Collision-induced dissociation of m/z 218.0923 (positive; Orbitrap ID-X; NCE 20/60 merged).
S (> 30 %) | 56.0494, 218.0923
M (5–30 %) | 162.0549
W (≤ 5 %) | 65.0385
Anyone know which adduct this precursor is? [M+H]+. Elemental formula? C11H11N3O2. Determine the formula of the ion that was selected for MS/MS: C11H12N3O2+. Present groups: carboxylic acid, benzene ring. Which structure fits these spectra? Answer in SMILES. Cc1nnc(-c2ccc(C(=O)O)cc2)n1C.
